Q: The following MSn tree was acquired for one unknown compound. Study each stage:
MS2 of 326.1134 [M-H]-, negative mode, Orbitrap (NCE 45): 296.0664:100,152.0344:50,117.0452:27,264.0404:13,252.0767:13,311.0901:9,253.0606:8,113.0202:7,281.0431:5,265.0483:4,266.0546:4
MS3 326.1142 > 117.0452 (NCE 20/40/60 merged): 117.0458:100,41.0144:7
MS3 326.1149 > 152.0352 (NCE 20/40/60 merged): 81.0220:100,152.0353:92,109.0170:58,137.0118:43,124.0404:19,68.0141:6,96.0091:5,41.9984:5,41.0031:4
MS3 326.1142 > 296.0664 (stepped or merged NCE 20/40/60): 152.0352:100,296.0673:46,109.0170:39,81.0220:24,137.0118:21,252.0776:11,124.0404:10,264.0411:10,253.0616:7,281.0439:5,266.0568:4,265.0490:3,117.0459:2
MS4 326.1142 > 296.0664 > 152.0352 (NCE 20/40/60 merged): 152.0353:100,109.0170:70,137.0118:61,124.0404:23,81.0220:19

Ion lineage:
C17H16N3O4- -(C10H11NO4)-> C7H5N2-
C17H16N3O4- -(C2H6)-> C15H10N3O4-
What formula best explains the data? C17H17N3O4. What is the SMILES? COc1cc(NC(=O)c2n[nH]c3ccccc23)cc(OC)c1OC.
